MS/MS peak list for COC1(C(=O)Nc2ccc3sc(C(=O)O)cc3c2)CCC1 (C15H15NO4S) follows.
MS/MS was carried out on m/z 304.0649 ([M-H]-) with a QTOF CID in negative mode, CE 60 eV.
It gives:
m/e	121.041	146.020	147.015	172.023	174.001	232.048
I	0.041	0.121	0.281	0.045	1.000	0.058
label	-	-	-	-	-	C12H10NO2S-
